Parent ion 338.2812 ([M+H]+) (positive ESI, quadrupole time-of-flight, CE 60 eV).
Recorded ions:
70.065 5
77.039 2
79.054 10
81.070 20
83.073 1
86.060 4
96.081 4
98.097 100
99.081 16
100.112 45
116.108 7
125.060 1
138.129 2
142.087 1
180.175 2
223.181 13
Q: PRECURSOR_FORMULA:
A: C19H36N3O2+
Q: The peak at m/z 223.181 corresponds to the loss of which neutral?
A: C6H13NO
Q: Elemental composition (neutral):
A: C19H35N3O2
Q: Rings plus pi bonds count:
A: 4
Q: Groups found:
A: alcohol, tertiary amine, urea, piperidine
Q: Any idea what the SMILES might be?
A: CC1CCN(C2CCC(NC(=O)N3CCCC(O)C3C)CC2)CC1
